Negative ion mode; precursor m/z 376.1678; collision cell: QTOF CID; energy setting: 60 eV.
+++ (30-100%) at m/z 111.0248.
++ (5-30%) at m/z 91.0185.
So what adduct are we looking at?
[M+HCOO]-
Identify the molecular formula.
C18H22FN3O2
Major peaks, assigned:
111.0248 C6H4FO-, 91.0185 C6H3O-
Resolved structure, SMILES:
CCC(NC(=O)NC(C)COc1ccccc1F)c1ccncc1
